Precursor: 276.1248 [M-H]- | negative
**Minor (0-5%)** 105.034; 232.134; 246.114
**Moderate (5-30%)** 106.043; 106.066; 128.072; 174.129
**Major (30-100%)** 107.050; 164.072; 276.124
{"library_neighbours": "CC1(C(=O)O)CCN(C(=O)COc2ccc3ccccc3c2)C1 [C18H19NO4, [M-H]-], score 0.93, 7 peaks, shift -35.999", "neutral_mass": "277.1314", "formula": "C15H19NO4", "fragments": "164.072 C9H10NO2-; 128.072 C6H10NO2-; 107.050 C7H7O-", "groups": "carboxylic acid, amide, benzene ring, pyrrolidine", "smiles": "Cc1ccc(OCC(=O)N2CCC(C)(C(=O)O)C2)cc1", "instrument": "Bruker timsTOF Pro 2", "collision_energy": "20/40/60 eV combined"}
